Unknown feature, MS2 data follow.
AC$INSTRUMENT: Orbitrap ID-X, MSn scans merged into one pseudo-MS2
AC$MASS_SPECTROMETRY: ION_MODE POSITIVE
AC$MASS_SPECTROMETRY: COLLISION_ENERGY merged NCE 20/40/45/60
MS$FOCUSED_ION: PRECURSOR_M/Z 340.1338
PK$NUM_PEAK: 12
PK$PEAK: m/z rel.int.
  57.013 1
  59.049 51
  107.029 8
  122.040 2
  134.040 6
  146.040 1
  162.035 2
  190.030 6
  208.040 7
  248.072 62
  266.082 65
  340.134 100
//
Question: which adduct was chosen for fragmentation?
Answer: [M+H]+
Question: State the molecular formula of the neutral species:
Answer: C20H18FNO3
Question: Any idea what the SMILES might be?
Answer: COCCn1cc(C(=O)c2ccc(C)cc2)c(=O)c2cc(F)ccc21
